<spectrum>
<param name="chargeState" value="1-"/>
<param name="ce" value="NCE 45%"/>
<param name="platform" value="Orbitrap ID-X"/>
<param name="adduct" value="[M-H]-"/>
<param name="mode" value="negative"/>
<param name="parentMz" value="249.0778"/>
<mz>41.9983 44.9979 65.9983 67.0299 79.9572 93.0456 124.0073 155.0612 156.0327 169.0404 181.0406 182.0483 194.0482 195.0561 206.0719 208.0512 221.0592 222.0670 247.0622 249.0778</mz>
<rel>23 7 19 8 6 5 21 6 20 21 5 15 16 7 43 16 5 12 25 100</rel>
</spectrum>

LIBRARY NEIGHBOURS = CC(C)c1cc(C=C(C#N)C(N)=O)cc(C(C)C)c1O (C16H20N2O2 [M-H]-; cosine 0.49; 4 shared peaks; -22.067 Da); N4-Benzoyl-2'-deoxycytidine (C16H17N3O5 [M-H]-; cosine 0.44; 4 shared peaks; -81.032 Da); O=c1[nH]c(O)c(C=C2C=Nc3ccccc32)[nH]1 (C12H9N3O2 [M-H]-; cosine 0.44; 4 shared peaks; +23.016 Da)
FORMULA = C14H10N4O
FRAGMENTS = 208.0512 C12H6N3O-; 206.0719 C13H8N3-; 41.9983 CNO-
DIAGNOSTIC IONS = 41.9983 = cyanate
NAME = Olprinone
SMILES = Cc1[nH]c(=O)c(C#N)cc1-c1ccc2nccn2c1
